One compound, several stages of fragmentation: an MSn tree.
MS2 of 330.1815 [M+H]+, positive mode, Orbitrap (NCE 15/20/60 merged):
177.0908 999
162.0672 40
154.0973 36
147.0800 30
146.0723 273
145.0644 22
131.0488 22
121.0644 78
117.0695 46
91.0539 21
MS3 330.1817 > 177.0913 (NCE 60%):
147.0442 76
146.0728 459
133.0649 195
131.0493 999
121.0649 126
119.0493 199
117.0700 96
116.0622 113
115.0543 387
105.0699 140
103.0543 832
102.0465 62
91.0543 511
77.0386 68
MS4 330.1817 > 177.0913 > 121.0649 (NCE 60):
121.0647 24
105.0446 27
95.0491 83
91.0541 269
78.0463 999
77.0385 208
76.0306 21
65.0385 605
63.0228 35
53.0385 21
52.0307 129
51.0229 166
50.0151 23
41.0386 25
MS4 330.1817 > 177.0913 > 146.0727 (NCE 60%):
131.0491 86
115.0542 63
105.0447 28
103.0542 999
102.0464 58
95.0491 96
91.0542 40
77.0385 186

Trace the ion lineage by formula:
C18H24N3O3+ -(C7H11N3O)-> C11H13O2+ -(C3H4O)-> C8H9O+
C18H24N3O3+ -(C7H11N3O)-> C11H13O2+ -(CH3O)-> C10H10O+
1. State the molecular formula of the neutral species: C18H23N3O3
2. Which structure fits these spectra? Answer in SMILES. c1cnn(CCCC(=O)NC2CCc3cc(OC)c(OC)cc32)c1
3. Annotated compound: N-(5,6-dimethoxy-2,3-dihydro-1H-inden-1-yl)-4-(1H-pyrazol-1-yl)butanamide
